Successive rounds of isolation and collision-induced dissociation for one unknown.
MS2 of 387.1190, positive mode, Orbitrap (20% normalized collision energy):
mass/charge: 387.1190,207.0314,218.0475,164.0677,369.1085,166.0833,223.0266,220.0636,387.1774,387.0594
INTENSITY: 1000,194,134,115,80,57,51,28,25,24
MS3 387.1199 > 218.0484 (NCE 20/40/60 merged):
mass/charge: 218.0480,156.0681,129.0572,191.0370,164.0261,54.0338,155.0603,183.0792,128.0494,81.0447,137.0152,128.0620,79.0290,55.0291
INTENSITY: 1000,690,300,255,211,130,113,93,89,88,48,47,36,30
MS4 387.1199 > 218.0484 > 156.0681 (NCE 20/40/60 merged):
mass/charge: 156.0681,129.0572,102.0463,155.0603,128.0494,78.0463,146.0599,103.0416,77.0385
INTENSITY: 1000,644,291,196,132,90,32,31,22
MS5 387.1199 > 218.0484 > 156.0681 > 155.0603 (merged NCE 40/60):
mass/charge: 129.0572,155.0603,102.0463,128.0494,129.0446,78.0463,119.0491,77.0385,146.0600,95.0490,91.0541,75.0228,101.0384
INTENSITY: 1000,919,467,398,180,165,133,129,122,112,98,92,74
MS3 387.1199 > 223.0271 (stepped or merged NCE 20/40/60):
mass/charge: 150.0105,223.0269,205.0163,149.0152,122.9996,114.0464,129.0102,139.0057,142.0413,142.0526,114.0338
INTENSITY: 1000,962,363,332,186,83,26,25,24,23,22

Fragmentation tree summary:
C17H19ClF3N4O+ -(C6H10F3NO)-> C11H9ClN3+
1. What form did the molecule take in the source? [M+H]+
2. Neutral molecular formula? C17H18ClF3N4O
3. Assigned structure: O=C(NCC1CCN(CC(F)(F)F)C1)c1cc(-c2ccccc2Cl)n[nH]1
